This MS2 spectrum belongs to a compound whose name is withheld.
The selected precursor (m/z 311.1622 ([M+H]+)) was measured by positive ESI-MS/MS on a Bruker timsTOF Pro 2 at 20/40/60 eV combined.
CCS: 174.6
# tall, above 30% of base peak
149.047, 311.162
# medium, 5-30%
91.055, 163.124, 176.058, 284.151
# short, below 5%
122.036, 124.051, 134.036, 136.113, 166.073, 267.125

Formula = C16H18N6O
Smiles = c1ccc(CCCNC(=O)c2cnn(C)c2-n2cnnc2)cc1
